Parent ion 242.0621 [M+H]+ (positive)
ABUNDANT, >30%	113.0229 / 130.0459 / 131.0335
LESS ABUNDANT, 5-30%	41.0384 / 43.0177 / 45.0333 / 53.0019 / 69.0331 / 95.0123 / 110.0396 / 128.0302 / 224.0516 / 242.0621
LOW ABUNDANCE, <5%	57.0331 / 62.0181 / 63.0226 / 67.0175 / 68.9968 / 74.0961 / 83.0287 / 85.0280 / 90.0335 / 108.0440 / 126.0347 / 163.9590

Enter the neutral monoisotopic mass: 241.0550. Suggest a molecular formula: C11H9F2NO3. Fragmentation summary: 130.0459 C6H6F2N+, 128.0302 C6H4F2N+, 113.0229 C5H5O3+, 110.0396 C6H5FN+, 95.0123 C5H3O2+, 69.0331 C4H5O+, 53.0019 C3HO+, 43.0177 C2H3O+. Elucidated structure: O=C(O)C1(C(=O)Nc2c(F)cccc2F)CC1. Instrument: Orbitrap ID-X. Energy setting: NCE 15/20/60 merged.
